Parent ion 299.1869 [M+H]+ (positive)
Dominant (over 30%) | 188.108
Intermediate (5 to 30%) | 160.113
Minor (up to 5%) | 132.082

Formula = C17H22N4O
Fragments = 188.108 C12H14NO+; 160.113 C11H14N+
Rdbe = 9
Name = N-[(1H-imidazol-2-yl)methyl]-N-methyl-4-(piperidin-1-yl)benzamide
Smiles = c1cnc(CN(C)C(=O)c2ccc(N3CCCCC3)cc2)[nH]1
Instrument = Bruker timsTOF Pro 2
Collision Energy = 40 eV
Ccs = 270.0
